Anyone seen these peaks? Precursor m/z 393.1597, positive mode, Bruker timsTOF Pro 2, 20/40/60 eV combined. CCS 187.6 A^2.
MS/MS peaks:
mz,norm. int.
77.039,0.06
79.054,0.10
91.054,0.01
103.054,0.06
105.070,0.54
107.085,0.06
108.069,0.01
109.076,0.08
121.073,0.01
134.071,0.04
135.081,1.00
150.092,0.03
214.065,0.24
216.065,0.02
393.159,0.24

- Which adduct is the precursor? [M+H]+
- Deduce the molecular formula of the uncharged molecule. C18H24N4O4S
- Translate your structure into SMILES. COc1ccc(C)cc1CNC(=O)C1c2cnn(C)c2CCN1S(C)(=O)=O
